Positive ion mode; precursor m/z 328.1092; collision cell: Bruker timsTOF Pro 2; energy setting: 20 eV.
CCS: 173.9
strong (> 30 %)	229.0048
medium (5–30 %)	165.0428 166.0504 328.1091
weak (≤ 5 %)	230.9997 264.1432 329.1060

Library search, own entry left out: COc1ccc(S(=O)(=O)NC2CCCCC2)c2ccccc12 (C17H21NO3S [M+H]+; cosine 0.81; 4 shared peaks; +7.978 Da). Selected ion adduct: [M+Na]+. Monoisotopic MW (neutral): 305.1198. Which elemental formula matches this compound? C15H19N3O2S. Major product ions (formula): 229.0048 C9H6N2NaO2S+, 166.0504 C9H7N2Na+, 165.0428 C9H6N2Na+. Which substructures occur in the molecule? aniline nitrogen; sulfonamide; benzene ring; pyridine. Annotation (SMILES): n1cccc2cccc(NS(=O)(=O)N3CCCCCC3)c12.
